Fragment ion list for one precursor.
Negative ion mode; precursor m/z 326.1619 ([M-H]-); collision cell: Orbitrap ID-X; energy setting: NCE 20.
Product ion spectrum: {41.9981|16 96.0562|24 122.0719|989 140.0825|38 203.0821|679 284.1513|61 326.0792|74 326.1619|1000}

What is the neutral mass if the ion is [M-H]-? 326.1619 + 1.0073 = 327.1692 Da.
Considering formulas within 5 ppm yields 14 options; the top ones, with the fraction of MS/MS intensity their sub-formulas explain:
C17H21N5O2 -1.1 ppm, 100%
C12H22ClN9 +1.5 ppm, 97%
C12H21F4N5O +2.9 ppm, 62%
C12H24F3N5S -3.9 ppm, 94%
C14H22FN5O3 -4.6 ppm, 100%
Tied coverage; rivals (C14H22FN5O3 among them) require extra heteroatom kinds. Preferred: C17H21N5O2, -1.1 ppm, RDBE 10.
Main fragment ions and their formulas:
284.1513 C15H18N5O-, loss of ketene (C2H2O)
203.0821 C11H11N2O2-, loss of C6H9N3
122.0719 C6H8N3-, loss of C11H12N2O2
Fragment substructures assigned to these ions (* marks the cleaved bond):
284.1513 *N1CCc2cc(C(=O)NC(C)c3n[nH]c(CC)n3)ccc21
203.0821 *NC(=O)c1ccc2c(c1)CCN2C(C)=O
122.0719 *C(C)c1n[nH]c(CC)n1
The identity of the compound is CCc1nc(C(C)NC(=O)c2ccc3c(c2)CCN3C(C)=O)n[nH]1, formula C17H21N5O2.
